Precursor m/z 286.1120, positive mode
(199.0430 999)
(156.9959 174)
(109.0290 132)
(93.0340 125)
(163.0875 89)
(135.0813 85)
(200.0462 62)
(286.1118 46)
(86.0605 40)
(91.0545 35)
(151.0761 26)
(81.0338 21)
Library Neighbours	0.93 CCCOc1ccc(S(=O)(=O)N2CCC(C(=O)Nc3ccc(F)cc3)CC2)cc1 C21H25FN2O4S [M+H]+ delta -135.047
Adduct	[M+H]+
Neutral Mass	285.1035
Candidate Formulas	C8H14F3N5O3 (-0.5 ppm), C12H17FN3O2P (+1.7 ppm), C13H19NO4S (+4.4 ppm); 27 CHNOPSFCl formulas within 10 ppm
Formula	C13H19NO4S
Fragments	199.0430 C9H11O3S+; 156.9959 C6H5O3S+; 135.0813 C9H11O+; 93.0340 C6H5O+; 91.0545 C7H7+; 86.0605 C4H8NO+
Smiles	CCCOc1ccc(S(=O)(=O)N2CCOCC2)cc1
Instrument	Bruker timsTOF Pro 2
Collision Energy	20/40/60 eV combined
